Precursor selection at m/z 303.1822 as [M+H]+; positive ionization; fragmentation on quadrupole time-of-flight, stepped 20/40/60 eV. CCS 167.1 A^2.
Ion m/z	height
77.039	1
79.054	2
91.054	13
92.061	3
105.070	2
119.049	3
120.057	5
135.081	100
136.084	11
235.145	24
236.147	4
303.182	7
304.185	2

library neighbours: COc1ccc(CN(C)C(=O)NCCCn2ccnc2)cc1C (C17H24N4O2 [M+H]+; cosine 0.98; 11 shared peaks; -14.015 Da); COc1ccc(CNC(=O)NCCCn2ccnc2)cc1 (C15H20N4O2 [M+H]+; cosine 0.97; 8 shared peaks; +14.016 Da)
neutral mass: 302.1743
formula: C16H22N4O2
fragments: 235.145 C13H19N2O2+, 135.081 C9H11O+, 91.054 C7H7+
smiles: COc1ccc(CNC(=O)NCCCn2ccnc2)cc1C
